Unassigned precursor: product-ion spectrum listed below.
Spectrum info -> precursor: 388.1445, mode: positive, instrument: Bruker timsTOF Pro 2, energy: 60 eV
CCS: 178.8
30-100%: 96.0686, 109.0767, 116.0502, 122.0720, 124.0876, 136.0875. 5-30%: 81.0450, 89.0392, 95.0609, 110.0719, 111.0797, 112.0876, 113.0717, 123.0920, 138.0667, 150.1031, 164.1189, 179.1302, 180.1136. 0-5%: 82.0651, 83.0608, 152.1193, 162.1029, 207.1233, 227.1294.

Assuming [M+H]+, subtracting the adduct gives 388.1445 - 1.0073 = 387.1372 Da for the neutral.
Formula: C18H21N5O3S, +1.8 ppm, RDBE 11 (one of 111 candidates at 10 ppm).
Annotated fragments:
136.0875 C7H10N3+, loss of C11H12N2O3S
124.0876 C6H10N3+, loss of C12H12N2O3S
122.0720 C6H8N3+, loss of C12H14N2O3S
116.0502 C8H6N+, loss of C10H16N4O3S
109.0767 C6H9N2+, loss of C12H13N3O3S
Explained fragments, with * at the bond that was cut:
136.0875 *CCN(*)c1cc(C)nn1C
124.0876 *CN(*)c1cc(C)nn1C
122.0720 *CN(*)c1cc(C)nn1C
116.0502 *Cc1cccc(C#N)c1
So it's Cc1cc(N2CCCC(NS(=O)(=O)Cc3cccc(C#N)c3)C2=O)n(C)n1, which fits C18H21N5O3S.
